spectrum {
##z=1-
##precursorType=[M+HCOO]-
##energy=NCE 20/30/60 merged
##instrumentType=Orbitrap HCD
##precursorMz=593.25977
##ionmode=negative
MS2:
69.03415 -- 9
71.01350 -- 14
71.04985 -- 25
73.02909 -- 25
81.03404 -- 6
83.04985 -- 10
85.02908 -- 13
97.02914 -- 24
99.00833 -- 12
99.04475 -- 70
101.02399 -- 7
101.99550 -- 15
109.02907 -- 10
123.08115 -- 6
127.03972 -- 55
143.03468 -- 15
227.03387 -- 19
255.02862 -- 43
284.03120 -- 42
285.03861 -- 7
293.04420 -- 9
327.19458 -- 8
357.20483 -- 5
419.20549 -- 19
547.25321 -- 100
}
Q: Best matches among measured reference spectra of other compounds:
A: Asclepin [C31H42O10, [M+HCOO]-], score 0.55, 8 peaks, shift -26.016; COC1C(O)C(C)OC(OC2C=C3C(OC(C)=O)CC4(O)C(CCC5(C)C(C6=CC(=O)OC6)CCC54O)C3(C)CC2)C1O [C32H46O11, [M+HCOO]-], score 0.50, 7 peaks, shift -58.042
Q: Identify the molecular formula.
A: C29H40O10
Q: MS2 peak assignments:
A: 547.25321 C29H39O10-, 419.20549 C23H31O7-, 127.03972 C6H7O3-, 101.99550 C3H2O4-, 99.04475 C5H7O2-, 97.02914 C5H5O2-, 73.02909 C3H5O2-, 71.04985 C4H7O-
Q: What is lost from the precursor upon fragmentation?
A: CH2O2 (formic acid from the adduct) to 547.25321
Q: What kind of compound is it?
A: Steroids and steroid derivatives / Steroid lactones
Q: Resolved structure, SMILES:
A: C12CCC3(C)C(O)(C4=CC(=O)OC4)CCC3(O)C1CCC1CC3OC4OC(C)CC(O)C4(O)OC3CC12C=O
